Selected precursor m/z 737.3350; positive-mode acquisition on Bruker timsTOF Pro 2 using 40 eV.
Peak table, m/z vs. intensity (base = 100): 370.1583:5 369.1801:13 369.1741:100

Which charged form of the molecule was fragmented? [2M+H]+
Neutral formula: C20H21FN4O2
Precursor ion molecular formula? C40H43F2N8O4+
